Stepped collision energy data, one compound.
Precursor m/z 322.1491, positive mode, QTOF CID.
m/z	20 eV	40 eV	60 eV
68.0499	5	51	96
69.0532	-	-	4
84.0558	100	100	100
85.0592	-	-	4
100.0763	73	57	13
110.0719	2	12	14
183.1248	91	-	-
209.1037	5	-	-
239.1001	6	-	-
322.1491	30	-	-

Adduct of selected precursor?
[M+H]+
Fragment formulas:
100.0763 C5H10NO+, 84.0558 C3H6N3+, 68.0499 C4H6N+
What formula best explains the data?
C12H18F3N5O2
What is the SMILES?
COC1CC(c2nncn2C)N(C(=O)NC(C)C(F)(F)F)C1
